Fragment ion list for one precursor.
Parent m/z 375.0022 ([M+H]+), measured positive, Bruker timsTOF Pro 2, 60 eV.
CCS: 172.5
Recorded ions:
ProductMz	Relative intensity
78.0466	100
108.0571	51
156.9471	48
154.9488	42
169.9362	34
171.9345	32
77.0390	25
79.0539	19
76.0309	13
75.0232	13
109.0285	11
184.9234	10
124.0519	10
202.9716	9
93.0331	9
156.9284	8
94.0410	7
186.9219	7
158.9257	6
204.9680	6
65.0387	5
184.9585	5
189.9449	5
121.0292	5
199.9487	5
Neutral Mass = 373.9936
Diagnostic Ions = 77.0390 = phenyl
Formula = C13H15BrN2O4S
Rdbe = 7
Groups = methoxy; benzene ring; imidazole; aryl bromide
Smiles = CCc1nccn1S(=O)(=O)c1cc(OC)c(Br)cc1OC
